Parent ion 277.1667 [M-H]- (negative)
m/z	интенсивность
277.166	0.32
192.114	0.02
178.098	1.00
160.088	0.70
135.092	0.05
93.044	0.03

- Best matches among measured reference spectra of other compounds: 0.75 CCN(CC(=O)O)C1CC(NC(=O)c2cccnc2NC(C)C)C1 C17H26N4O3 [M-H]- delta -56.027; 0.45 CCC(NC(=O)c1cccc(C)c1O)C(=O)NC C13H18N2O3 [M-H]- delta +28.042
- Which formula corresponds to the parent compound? C14H22N4O2
- Any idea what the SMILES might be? CC(C)Nc1ncccc1C(=O)N(CC(N)=O)C(C)C
- Instrument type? Bruker timsTOF Pro 2
- Collision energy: stepped 20/40/60 eV
- Collision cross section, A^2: 170.4
